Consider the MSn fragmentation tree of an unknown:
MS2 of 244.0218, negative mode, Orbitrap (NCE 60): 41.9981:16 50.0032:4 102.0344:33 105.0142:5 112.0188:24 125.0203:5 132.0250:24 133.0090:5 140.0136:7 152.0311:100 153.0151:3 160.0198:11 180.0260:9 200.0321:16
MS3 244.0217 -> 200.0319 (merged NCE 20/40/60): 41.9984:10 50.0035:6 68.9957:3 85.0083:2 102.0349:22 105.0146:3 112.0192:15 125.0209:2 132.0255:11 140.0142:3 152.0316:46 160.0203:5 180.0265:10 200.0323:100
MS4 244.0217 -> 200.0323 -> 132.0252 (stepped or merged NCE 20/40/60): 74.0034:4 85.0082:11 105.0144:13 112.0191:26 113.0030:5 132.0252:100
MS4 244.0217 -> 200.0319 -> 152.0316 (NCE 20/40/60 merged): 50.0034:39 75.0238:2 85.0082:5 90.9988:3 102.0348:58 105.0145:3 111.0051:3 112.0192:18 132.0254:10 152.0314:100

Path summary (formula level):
C10H5F3NO3- -(CO2)-> C9H5F3NO- -(CHFO)-> C8H4F2N-
adduct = [M-H]-
formula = C10H6F3NO3
smiles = Cc1cc(C(F)(F)F)c2cc(C(=O)O)oc2n1
name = 6-methyl-4-(trifluoromethyl)furo[2,3-b]pyridine-2-carboxylic acid
